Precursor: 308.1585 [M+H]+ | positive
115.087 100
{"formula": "C13H20F3N3O2", "fragments": "115.087 C5H11N2O+", "smiles": "CN1CCC(NC(=O)NC2CCCC(C(F)(F)F)C2)C1=O", "name": "3-(1-methyl-2-oxopyrrolidin-3-yl)-1-[3-(trifluoromethyl)cyclohexyl]urea", "instrument": "Bruker timsTOF Pro 2", "collision_energy": "20 eV", "ccs": "237.5"}
